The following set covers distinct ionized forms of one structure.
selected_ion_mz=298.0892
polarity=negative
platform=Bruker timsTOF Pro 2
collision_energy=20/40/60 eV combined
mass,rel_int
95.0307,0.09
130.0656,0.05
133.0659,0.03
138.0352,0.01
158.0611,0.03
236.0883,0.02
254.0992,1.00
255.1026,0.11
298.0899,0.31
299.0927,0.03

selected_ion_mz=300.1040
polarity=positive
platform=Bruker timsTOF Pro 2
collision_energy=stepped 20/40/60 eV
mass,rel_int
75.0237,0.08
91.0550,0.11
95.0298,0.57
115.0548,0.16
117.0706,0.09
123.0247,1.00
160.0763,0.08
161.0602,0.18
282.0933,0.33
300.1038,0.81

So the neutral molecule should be 299.0965 from 298.0892 as [M-H]-, 299.0967 from 300.1040 as [M+H]+.
1. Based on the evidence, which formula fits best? C17H14FNO3
2. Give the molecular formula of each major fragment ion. from the [M-H]- precursor, 254.0992 C16H13FNO-, 158.0611 C10H8NO-, 133.0659 C9H9O-, 130.0656 C9H8N-, 95.0307 C6H4F-
3. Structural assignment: C(=O)(O)c1cccc2c1CCN(C(=O)c1ccc(F)cc1)C2
